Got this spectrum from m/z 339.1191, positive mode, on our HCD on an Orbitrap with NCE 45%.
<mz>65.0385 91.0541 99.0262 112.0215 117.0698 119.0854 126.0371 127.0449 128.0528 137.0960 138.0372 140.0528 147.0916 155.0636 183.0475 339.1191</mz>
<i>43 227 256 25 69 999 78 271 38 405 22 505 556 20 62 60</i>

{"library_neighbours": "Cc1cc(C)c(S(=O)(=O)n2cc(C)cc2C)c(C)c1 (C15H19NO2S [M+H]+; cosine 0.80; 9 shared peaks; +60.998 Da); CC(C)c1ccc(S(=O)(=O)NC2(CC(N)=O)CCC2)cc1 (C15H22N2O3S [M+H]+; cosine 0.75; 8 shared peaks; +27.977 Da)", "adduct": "[M+H]+", "formula": "C16H22N2O2S2", "smiles": "Cc1nc(C)c(CCNS(=O)(=O)c2cc(C)c(C)cc2C)s1"}
